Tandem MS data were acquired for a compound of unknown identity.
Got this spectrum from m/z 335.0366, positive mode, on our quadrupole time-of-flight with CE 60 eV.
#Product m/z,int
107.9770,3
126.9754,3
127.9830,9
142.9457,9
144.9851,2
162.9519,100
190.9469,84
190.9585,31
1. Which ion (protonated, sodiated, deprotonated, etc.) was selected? [M+H]+
2. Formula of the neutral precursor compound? C13H13Cl2FN2O3
3. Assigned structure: NC(=O)C1(O)CCCN(C(=O)c2cc(F)c(Cl)cc2Cl)C1
